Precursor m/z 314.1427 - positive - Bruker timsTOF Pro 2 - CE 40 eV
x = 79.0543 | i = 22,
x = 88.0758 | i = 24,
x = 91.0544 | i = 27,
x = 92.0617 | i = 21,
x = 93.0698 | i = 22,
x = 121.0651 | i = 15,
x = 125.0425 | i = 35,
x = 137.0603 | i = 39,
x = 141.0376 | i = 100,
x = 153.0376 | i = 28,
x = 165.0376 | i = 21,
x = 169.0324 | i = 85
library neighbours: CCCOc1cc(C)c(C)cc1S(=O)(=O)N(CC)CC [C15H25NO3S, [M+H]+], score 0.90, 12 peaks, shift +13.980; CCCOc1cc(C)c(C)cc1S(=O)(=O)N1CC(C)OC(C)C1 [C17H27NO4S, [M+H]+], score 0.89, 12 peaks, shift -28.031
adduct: [M+H]+
formula: C15H23NO4S
fragments: 169.0324 C8H9O2S+; 141.0376 C7H9OS+; 125.0425 C7H9S+
rdbe: 5
smiles: CCCOc1cc(C)c(C)cc1S(=O)(=O)N1CCOCC1
